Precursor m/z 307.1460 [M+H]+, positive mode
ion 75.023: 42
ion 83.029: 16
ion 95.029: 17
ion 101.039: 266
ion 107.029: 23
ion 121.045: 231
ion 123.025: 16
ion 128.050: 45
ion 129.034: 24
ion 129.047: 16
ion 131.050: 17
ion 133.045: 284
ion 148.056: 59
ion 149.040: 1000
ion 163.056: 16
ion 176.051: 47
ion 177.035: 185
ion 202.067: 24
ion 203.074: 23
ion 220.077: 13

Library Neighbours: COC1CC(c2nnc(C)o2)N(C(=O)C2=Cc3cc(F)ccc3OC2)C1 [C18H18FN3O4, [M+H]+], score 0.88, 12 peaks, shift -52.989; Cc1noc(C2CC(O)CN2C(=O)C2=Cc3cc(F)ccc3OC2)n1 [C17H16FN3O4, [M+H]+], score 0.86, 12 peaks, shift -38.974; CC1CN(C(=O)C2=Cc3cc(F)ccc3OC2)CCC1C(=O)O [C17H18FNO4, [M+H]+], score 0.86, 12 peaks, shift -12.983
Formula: C16H19FN2O3
Precursor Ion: C16H20FN2O3+
Smiles: O=C(NCCN1CCOCC1)C1=Cc2cc(F)ccc2OC1
Instrument: Bruker timsTOF Pro 2
Collision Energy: 60 eV
Ccs: 174.4
